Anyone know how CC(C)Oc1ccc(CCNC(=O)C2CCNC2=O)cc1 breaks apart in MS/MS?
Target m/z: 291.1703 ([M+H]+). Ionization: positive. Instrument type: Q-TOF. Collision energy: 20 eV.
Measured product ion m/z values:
> 30 %: 121.0655	163.1125	249.1238 | 5–30 %: 291.1707 | ≤ 5 %: 231.1132
